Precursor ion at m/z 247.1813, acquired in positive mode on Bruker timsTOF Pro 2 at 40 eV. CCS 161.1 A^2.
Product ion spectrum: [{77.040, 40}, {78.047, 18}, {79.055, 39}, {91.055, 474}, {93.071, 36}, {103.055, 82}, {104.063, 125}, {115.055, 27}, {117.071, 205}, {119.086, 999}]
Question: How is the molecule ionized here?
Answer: [M+H]+
Question: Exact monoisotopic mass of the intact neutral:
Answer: 246.1732
Question: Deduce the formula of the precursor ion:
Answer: C15H23N2O+
Question: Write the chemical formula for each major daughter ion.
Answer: 119.086 C9H11+, 117.071 C9H9+, 91.055 C7H7+
Question: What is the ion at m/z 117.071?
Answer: C9H9+
Question: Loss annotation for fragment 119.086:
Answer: C6H12N2O
Question: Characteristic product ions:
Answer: 91.055 = benzyl/tropylium, 77.040 = phenyl
Question: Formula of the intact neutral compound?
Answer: C15H22N2O
Question: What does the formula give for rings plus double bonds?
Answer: 6
Question: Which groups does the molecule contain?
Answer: amide; tertiary amine; benzene ring; pyrrolidine
Question: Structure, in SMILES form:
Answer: CCc1ccc(CN2CC(C)C(C(N)=O)C2)cc1
Question: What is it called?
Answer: (3S,4S)-1-[(4-ethylphenyl)methyl]-4-methylpyrrolidine-3-carboxamide
